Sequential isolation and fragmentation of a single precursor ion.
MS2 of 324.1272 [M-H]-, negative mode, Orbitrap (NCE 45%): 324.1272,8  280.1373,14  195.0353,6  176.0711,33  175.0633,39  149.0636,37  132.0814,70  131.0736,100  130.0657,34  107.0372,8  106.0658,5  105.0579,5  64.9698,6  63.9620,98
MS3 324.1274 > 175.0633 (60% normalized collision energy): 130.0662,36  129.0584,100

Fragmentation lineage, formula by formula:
C16H22NO4S- -(C6H13O2S)-> C10H9NO2-
formula: C16H23NO4S
smiles: CC(C)(C)CCS(=O)(=O)Nc1ccc(C2CC2C(=O)O)cc1
